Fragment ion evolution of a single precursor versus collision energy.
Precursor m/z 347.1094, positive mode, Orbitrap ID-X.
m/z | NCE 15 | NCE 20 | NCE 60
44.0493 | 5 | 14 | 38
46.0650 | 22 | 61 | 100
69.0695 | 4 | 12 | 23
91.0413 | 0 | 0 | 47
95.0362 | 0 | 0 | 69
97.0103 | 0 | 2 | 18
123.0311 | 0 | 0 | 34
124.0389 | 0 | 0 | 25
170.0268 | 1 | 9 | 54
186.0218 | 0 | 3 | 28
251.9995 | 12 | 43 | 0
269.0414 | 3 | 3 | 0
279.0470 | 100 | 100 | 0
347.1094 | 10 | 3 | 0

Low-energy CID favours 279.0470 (C9H15N2O4S2+), whereas high-energy CID favours 46.0650 (C2H8N+).
{"adduct": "[M+H]+", "fragments": "279.0470 C9H15N2O4S2+, 170.0268 C7H8NO2S+, 69.0695 C5H9+, 46.0650 C2H8N+, 44.0493 C2H6N+", "formula": "C14H22N2O4S2", "smiles": "CN(C)S(=O)(=O)c1cc(S(C)(=O)=O)ccc1NCC1CCC1"}
